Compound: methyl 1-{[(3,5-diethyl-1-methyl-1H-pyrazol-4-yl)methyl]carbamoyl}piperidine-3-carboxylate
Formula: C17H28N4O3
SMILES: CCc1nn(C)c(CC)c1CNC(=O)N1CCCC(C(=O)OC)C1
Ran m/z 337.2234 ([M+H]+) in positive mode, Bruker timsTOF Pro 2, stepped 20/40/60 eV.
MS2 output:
m/z  I(rel)  Ion
70.0649  3  C4H8N+
82.0649  2  C5H8N+
83.0614  3  C4H7N2+
109.0762  4  C6H9N2+
111.0920  6  C6H11N2+
121.0764  3  C7H9N2+
123.0920  27  C7H11N2+
135.0920  4  C8H11N2+
136.0991  6  C8H12N2+
137.1076  11  C8H13N2+
139.1233  95  C8H15N2+
142.0866  12  C7H12NO2+
144.1019  3  C7H14NO2+
151.1234  100  C9H15N2+
166.0977  2  C8H12N3O+
170.0816  8  C8H12NO3+
194.1293  68  C10H16N3O+
337.2241  68  C17H29N4O3+
CCS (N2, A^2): 183.8
